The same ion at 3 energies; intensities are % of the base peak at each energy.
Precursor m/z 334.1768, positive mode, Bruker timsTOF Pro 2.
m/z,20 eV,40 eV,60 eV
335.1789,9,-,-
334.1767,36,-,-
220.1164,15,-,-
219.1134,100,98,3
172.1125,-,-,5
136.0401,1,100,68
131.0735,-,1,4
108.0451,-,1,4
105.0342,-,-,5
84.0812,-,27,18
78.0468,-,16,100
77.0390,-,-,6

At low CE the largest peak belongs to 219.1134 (C12H15N2O2+); by high CE, 78.0468 (C6H6+) is largest.
Adduct: [M+H]+
Formula: C17H23N3O4
Smiles: O=C(C1CCCCN1Cc1ccccc1[N+](=O)[O-])N1CCOCC1
